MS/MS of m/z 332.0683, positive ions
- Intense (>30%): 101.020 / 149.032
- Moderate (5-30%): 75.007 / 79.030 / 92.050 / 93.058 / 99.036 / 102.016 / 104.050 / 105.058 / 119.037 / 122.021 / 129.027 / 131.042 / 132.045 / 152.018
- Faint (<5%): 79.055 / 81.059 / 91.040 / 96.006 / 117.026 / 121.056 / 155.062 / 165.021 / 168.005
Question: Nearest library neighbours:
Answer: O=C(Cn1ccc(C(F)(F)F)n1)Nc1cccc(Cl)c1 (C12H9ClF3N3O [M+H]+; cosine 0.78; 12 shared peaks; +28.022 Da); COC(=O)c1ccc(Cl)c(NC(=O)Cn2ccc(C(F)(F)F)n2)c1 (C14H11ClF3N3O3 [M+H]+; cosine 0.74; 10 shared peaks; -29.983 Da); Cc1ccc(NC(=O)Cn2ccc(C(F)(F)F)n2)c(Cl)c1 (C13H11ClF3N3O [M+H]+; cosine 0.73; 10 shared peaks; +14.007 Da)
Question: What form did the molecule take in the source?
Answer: [M+H]+
Question: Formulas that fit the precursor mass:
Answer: C9H14N7O3PS (-1.9 ppm), C13H12F3N3O2S (+2.4 ppm), C18H15ClFNS (+3.8 ppm), C10H16F3N3O2S2 (-7.8 ppm), C18H12F3NS (-9.8 ppm); 86 CHNOPSFCl formulas within 10 ppm
Question: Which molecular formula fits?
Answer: C13H12F3N3O2S
Question: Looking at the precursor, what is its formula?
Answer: C13H13F3N3O2S+
Question: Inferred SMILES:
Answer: C(F)(F)(F)c1ccn(CC(=O)Nc2cccc(S(C)=O)c2)n1
Question: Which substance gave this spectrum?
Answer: N-(3-methanesulfinylphenyl)-2-[3-(trifluoromethyl)-1H-pyrazol-1-yl]acetamide
Question: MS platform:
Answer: Bruker timsTOF Pro 2
Question: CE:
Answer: 60 eV
Question: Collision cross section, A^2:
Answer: 171.3
